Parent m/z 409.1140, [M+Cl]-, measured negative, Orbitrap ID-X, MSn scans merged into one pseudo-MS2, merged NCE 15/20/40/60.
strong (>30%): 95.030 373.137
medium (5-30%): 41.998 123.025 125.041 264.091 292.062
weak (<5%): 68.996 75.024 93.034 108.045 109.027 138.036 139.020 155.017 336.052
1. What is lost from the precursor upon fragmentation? ClH (hydrogen chloride) to 373.137
2. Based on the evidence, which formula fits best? C20H20F2N2O3
3. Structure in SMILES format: O=C(NOCc1ccc(F)cc1)C1CCCN(C(=O)c2ccc(F)cc2)C1
